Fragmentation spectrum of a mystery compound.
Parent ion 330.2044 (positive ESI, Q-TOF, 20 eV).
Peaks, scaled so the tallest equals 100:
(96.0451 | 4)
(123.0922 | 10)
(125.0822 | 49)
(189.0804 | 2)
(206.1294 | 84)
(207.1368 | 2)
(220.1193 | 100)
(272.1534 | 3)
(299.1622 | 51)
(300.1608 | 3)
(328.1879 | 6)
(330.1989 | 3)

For [M+H]+ the neutral molecule weighs 330.2044 - 1.0073 = 329.1971.
10 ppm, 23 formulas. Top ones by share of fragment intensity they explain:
C13H24FN7O2 -1.3 ppm, 68%
C16H23N7O +2.2 ppm, 99%
C11H23F4N7 +6.1 ppm, 78%
C9H28N7O4P +9.4 ppm, 77%
Discriminating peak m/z 96.0451: C16H23N7O explains as C5H6NO+; C11H23F4N7 has no candidate.
C16H23N7O accounts for the largest share of fragment intensity and is selected (+2.2 ppm, RDBE 9).
Observed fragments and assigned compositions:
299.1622 C15H19N6O+, loss of methylamine (CH5N)
220.1193 C10H14N5O+, loss of C6H10N2
206.1294 C11H16N3O+, loss of C5H8N4
125.0822 C5H9N4+, loss of C11H15N3O
123.0922 C7H11N2+, loss of C9H13N5O
96.0451 C5H6NO+, loss of C11H18N6
With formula C16H23N7O, the structure that explains the spectrum is Cc1nn(C)c(C)c1C1C(NCc2nccc(N)n2)CC(=O)N1C.
